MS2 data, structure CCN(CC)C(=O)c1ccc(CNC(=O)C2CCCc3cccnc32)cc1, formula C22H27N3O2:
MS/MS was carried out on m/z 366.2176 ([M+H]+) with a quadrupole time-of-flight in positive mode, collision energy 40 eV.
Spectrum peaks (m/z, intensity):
207.150   167 "C12H19N2O+"
190.123   301 "C12H16NO+"
162.128   102 "C11H16N+"
160.076   399 "C10H10NO+"
145.065   74 "C10H9O+"
134.060   135 "C8H8NO+"
132.081   1000 "C9H10N+"
119.086   127
118.042   68
117.058   126 "C8H7N+"
91.055   386 "C7H7+"
Collision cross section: 186.1
